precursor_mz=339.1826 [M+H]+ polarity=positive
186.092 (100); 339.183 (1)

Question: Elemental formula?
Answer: C19H22N4O2
Question: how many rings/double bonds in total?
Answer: 11
Question: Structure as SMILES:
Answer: CCCn1cc(C(=O)N2CCCC2c2noc(C)n2)c2ccccc21
Question: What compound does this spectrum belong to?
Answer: 3-[2-(5-methyl-1,2,4-oxadiazol-3-yl)pyrrolidine-1-carbonyl]-1-propyl-1H-indole
Question: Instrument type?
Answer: Bruker timsTOF Pro 2
Question: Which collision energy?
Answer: 20 eV
Question: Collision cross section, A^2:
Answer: 182.7
